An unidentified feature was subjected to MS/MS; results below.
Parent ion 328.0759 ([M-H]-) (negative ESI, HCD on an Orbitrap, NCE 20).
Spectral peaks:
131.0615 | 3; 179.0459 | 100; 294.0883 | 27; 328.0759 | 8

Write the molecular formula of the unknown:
C16H15N3O3S
Annotated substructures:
amide; aniline nitrogen; benzene ring
Suggested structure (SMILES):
Cc1cccc(NC(=S)NNC(=O)c2ccc3c(c2)OCO3)c1
